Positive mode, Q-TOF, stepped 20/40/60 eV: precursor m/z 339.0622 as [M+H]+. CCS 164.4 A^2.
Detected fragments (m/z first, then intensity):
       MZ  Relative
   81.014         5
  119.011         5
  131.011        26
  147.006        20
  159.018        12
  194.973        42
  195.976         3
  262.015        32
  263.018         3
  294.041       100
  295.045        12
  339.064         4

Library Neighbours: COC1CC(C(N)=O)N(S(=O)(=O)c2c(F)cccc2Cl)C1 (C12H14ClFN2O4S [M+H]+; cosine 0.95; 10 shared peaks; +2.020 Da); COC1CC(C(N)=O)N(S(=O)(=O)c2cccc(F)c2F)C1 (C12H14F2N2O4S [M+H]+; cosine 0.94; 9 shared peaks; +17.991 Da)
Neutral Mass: 338.0548
Formula: C12H13F3N2O4S
Precursor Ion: C12H14F3N2O4S+
Fragments: 294.041 C11H11F3NO3S+; 262.015 C10H7F3NO2S+; 194.973 C6H2F3O2S+
Name: (2S,4S)-4-methoxy-1-(2,3,4-trifluorobenzenesulfonyl)pyrrolidine-2-carboxamide
Smiles: COC1CC(C(N)=O)N(S(=O)(=O)c2ccc(F)c(F)c2F)C1
